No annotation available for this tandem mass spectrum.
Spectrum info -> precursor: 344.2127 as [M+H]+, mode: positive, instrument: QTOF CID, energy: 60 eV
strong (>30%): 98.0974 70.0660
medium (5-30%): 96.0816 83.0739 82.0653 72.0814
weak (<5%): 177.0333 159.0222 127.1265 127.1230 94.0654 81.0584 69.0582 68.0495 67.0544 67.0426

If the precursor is [M+H]+, then M = 344.2127 - 1.0073 = 343.2054 Da.
Accurate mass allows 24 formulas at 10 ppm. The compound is C15H29N5O2S (+3.6 ppm, 4 rings plus double bonds).
Product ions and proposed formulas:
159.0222 C5H7N2O2S+, loss of C10H23N3
98.0974 C6H12N+, loss of C9H18N4O2S
96.0816 C6H10N+, loss of C9H20N4O2S
83.0739 C5H9N+, loss of C10H21N4O2S
82.0653 C5H8N+, loss of C10H22N4O2S
72.0814 C4H10N+, loss of C11H20N4O2S
70.0660 C4H8N+, loss of C11H22N4O2S
Likely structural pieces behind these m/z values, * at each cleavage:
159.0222 *S(=O)(=O)c1cn(C)c(C)n1
98.0974 *C1CCN(C)CC1
96.0816 *C1CCN(C)CC1
83.0739 *C1CCN(*)CC1
Best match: Cc1nc(S(=O)(=O)N(CCN(C)C)C2CCN(C)CC2)cn1C [C15H29N5O2S]
